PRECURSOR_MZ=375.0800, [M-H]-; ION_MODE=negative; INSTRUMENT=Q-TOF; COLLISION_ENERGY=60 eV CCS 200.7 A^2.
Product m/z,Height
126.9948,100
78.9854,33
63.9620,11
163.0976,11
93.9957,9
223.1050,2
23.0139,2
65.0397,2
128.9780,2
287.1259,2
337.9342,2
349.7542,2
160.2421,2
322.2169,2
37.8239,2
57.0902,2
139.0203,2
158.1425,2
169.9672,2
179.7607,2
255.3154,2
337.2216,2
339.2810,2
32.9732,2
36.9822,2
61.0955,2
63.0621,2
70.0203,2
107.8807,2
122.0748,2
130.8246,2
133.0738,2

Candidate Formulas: C15H21ClN2O5S (+3.5 ppm), C14H16N8OS2 (-4.2 ppm), C14H20ClF3O6 (-7.4 ppm); 165 CHNOPSFCl formulas within 10 ppm
Formula: C15H21ClN2O5S
Fragments: 126.9948 C6H4ClO-, 93.9957 CH4NO2S-, 78.9854 CH3O2S-, 63.9620 O2S-
Smiles: S(C)(=O)(=O)N1CCN(CCOc2ccc(C(=O)O)cc2Cl)CC1C
